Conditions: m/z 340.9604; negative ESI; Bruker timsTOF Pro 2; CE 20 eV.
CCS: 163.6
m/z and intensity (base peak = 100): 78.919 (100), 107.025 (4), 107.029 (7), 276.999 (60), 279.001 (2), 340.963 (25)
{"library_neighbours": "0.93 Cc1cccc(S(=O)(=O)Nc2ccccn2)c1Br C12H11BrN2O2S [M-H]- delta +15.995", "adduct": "[M-H]-", "formula": "C12H11BrN2O3S", "fragments": "107.025 C5H3N2O-; 78.919 Br-", "smiles": "COc1ccnc(NS(=O)(=O)c2ccccc2Br)c1", "name": "2-bromo-N-(4-methoxypyridin-2-yl)benzene-1-sulfonamide"}
